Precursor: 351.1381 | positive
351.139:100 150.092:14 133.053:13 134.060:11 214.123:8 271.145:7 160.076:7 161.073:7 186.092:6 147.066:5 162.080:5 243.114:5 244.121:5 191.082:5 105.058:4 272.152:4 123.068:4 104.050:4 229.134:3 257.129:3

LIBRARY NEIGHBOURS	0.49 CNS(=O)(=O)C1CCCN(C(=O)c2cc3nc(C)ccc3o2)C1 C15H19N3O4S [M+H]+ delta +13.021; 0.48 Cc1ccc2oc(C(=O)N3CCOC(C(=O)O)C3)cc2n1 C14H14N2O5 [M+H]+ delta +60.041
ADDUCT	[M+H]+
FORMULA	C17H22N2O4S
PRECURSOR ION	C17H23N2O4S+
SMILES	Cc1ccc2oc(C(=O)N(C)C3CCCCC3S(C)(=O)=O)cc2n1
INSTRUMENT	Bruker timsTOF Pro 2
COLLISION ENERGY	stepped 20/40/60 eV
CCS	185.4
